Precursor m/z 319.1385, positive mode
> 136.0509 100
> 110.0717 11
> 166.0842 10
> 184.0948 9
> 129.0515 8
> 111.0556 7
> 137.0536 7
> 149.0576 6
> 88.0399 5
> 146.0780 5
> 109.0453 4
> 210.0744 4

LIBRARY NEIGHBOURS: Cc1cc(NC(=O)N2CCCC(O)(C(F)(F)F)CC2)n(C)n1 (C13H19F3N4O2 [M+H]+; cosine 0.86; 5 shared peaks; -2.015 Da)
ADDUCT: [M+H]+
FORMULA: C13H17F3N4O2
FRAGMENTS: 166.0842 C7H11F3N+; 136.0509 C6H6N3O+; 110.0717 C5H8N3+
RDBE: 6
SMILES: Cc1nccc(NC(=O)N2CCCC(O)(C(F)(F)F)CC2)n1
INSTRUMENT: Bruker timsTOF Pro 2
COLLISION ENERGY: 40 eV
CCS: 172.6
